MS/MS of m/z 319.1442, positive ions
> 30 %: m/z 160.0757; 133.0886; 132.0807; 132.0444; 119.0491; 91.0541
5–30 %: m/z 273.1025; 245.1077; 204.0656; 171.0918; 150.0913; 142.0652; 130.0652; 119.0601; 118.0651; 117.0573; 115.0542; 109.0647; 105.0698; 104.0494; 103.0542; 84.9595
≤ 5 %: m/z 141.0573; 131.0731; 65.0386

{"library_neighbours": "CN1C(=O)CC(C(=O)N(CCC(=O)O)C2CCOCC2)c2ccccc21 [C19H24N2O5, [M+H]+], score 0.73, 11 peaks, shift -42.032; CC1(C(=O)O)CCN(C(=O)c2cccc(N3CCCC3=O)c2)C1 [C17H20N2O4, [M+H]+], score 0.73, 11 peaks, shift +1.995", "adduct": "[M+H]+", "formula": "C20H18N2O2", "precursor_ion": "C20H19N2O2+", "fragments": "160.0757 C10H10NO+, 133.0886 C9H11N+, 132.0807 C9H10N+, 132.0444 C8H6NO+, 91.0541 C7H7+", "rdbe": "13", "groups": "amide; benzene ring", "smiles": "Cc1ccc(-c2cc(C(=O)N3CCCc4ccccc43)no2)cc1", "instrument": "Orbitrap ID-X", "collision_energy": "NCE 60"}
